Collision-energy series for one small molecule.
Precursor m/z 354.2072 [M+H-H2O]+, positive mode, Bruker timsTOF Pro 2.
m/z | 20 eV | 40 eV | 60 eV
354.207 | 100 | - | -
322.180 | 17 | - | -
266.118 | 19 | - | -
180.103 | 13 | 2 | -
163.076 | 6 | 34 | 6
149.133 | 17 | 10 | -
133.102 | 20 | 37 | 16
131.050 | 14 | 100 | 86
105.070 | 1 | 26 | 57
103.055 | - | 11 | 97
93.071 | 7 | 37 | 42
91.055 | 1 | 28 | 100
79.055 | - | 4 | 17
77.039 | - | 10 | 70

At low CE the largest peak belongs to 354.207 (C22H28NO3+); by high CE, 91.055 (C7H7+) is largest.
1. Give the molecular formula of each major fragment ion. 322.180 C21H24NO2+, 180.103 C10H14NO2+, 163.076 C10H11O2+, 149.133 C11H17+, 133.102 C10H13+, 131.050 C9H7O+, 105.070 C8H9+, 103.055 C8H7+
2. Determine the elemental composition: C22H29NO4
3. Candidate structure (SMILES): COC(=O)c1ccc(CCNC(=O)CC23CC4CC(CC(O)(C4)C2)C3)cc1
4. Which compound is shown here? methyl 4-{2-[2-(3-hydroxyadamantan-1-yl)acetamido]ethyl}benzoate
